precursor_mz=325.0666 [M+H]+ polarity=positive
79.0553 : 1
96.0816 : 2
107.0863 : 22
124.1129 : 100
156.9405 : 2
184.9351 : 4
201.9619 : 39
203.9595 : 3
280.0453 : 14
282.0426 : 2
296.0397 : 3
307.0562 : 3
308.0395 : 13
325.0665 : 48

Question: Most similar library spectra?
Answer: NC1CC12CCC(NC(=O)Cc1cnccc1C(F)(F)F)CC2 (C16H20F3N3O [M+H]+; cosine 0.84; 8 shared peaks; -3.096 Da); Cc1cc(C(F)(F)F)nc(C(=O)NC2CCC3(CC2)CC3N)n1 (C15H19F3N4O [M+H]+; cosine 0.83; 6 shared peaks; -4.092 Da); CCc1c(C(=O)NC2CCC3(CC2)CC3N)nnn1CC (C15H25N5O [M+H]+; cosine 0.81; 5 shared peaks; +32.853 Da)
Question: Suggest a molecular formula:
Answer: C13H17BrN4O
Question: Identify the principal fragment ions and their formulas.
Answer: 308.0395 C13H15BrN3O+, 307.0562 C13H16BrN4+, 280.0453 C12H15BrN3+, 201.9619 C5H5BrN3O+, 184.9351 C5H2BrN2O+, 124.1129 C8H14N+, 107.0863 C8H11+
Question: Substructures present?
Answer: amide, primary amine, pyrimidine, aryl bromide
Question: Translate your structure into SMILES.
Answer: n1cc(Br)cnc1C(=O)NC1CCC2(CC1)CC2N
Question: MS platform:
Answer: Bruker timsTOF Pro 2
Question: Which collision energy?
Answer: 20 eV
Question: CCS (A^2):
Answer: 168.1
